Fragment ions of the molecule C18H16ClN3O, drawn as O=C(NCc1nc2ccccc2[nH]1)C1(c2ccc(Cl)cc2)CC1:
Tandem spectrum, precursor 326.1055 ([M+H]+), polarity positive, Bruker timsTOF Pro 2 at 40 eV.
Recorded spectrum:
peaks = [(115.0547, 680, "C9H7+"), (116.0624, 767, "C9H8+"), (131.0610, 345, "C8H7N2+"), (151.0315, 999, "C9H8Cl+")]
Ion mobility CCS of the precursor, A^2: 182.9
